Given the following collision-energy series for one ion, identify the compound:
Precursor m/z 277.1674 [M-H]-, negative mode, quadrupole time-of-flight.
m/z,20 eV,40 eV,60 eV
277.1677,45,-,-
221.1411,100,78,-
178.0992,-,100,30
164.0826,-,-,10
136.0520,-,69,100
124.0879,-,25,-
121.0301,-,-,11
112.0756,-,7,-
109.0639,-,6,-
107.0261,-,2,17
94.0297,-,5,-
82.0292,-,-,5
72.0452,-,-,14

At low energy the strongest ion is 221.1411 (C11H17N4O-), but at high energy 136.0520 (C6H6N3O-) outgrows it.
- Determine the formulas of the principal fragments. 221.1411 C11H17N4O-; 178.0992 C9H12N3O-; 136.0520 C6H6N3O-; 124.0879 C6H10N3-; 121.0301 C7H5O2-; 107.0261 C5H3N2O-; 72.0452 C3H6NO-
- Elemental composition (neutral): C14H22N4O2
- Compound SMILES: O=C(CC)N1CCC(C(=O)Nc2cn(C)nc2CC)C1
